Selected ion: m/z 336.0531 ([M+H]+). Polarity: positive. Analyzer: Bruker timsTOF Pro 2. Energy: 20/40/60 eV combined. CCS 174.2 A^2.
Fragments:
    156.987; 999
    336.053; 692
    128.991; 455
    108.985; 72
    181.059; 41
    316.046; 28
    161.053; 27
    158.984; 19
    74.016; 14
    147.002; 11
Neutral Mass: 335.0449
Precursor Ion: C13H11ClF4N3O+
Fragments: 156.987 C7H3ClFO+, 128.991 C6H3ClF+
Formula: C13H10ClF4N3O
Rdbe: 8
Groups: amide, benzene ring, pyrazole, trifluoromethyl, aryl fluoride, aryl chloride
Smiles: Cc1c(C(F)(F)F)nn(C)c1NC(=O)c1ccc(F)c(Cl)c1
Name: 3-chloro-N-[1,4-dimethyl-3-(trifluoromethyl)-1H-pyrazol-5-yl]-4-fluorobenzamide
